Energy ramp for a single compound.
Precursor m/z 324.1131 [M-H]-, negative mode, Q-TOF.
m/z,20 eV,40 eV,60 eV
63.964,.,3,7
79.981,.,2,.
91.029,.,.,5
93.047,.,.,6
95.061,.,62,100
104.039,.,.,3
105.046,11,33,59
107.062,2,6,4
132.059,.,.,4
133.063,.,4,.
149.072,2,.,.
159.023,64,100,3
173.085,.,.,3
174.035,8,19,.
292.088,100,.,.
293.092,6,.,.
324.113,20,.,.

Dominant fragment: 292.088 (C12H14N5O2S-) at low energy, 95.061 (C5H7N2-) at high energy.
1. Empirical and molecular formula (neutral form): C13H19N5O3S
2. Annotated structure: COC1CC(c2ncc[nH]2)N(S(=O)(=O)c2cn(C)c(C)n2)C1
